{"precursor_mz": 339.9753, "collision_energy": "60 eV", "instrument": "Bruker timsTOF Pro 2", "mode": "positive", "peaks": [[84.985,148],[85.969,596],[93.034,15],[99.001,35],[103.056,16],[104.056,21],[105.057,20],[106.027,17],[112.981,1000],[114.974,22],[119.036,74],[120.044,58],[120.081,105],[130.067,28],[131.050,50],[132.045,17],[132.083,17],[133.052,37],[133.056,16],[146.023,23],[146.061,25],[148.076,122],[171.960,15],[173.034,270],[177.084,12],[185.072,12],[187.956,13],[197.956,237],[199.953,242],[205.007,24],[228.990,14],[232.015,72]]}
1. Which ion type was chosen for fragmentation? [M+H]+
2. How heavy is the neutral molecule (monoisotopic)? 338.9677
3. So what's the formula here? C12H10BrN3O2S
4. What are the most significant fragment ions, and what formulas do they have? 197.956 C7H5BrNO+, 112.981 C3HN2OS+, 84.985 C2HN2S+
5. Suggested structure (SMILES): CC1CN(C(=O)c2cnsn2)c2cc(Br)ccc2O1
